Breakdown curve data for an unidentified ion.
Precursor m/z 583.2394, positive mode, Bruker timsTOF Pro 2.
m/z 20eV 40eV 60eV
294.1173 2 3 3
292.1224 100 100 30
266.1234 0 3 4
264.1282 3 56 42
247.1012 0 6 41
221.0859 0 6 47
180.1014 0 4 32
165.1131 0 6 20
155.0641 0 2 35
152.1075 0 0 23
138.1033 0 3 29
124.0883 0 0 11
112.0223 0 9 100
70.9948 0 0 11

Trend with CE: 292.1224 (C13H18N5OS+) dominant early, 112.0223 (C5H6NS+) dominant late.
{"adduct": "[2M+H]+", "formula": "C13H17N5OS", "smiles": "Cc1nc(CN2CCN(c3cnn(C)c3)C(=O)C2)cs1"}
